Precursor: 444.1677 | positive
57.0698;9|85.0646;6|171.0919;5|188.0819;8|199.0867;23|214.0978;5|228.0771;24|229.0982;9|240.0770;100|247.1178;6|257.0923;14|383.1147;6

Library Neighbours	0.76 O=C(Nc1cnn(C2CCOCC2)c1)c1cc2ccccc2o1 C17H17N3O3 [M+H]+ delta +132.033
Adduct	[M+H]+
Formula	C24H21N5O4
Fragments	240.0770 C13H10N3O2+, 228.0771 C12H10N3O2+, 199.0867 C12H11N2O+
Diagnostic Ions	57.0698 = butyl cation
Class	Organoheterocyclic compounds > Diazanaphthalenes > Benzodiazines
Smiles	c12ccccc1c(=O)n1c(n2)C2OC3(CC1C(=O)N2C)c1ccccc1N1C(=O)C(C)NC13
Name	Cottoquinazoline F
Instrument	Orbitrap ID-X
Collision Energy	30% (normalized)
